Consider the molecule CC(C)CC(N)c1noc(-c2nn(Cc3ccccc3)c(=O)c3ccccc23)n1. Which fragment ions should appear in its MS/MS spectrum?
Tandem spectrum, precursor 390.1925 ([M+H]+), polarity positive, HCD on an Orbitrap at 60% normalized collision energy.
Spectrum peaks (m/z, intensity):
INTENSE [> 30 %]: 91.0538 [C7H7+], 86.0960 [C5H12N+], 44.0493 [C2H6N+]
MODERATE [5–30 %]: 130.0284 [C8H4NO+], 43.0541 [C3H7+], 41.0384 [C3H5+]
FAINT [≤ 5 %]: 94.0647, 69.0695 [C5H9+]
